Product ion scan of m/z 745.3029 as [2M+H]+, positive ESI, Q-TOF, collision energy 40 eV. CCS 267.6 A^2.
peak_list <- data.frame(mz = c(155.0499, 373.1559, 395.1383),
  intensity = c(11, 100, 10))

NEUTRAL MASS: 372.1474
FORMULA: C23H20N2O3
PRECURSOR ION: C46H41N4O6+
GROUPS: amide, carbamate, benzene ring
SMILES: O=C(c1cccc2ccccc12)N1CCc2c(cccc2N2CCOC2=O)C1
NAME: 3-[2-(naphthalene-1-carbonyl)-1,2,3,4-tetrahydroisoquinolin-5-yl]-1,3-oxazolidin-2-one
